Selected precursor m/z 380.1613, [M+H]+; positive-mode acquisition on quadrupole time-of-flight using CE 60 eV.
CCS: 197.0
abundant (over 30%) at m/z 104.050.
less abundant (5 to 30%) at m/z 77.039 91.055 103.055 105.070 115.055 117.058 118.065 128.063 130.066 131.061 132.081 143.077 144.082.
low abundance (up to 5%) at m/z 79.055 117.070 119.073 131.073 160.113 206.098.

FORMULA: C21H21N3O4
SMILES: CC1CN(C(=O)Cn2nc(-c3ccccc3)oc2=O)CC(c2ccccc2)O1
NAME: 3-[2-(2-methyl-6-phenylmorpholin-4-yl)-2-oxoethyl]-5-phenyl-2,3-dihydro-1,3,4-oxadiazol-2-one
